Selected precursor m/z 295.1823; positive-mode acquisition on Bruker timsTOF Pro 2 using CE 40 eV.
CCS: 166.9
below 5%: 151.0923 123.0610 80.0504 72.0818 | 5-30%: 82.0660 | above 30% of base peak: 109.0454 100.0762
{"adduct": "[M+H]+", "formula": "C16H23FN2O2", "groups": "amide; secondary amine; benzene ring; morpholine; aryl fluoride", "smiles": "CC1OCCNC1C(=O)NCC(C)(C)c1ccccc1F", "name": "(2R,3S)-N-[2-(2-fluorophenyl)-2-methylpropyl]-2-methylmorpholine-3-carboxamide"}
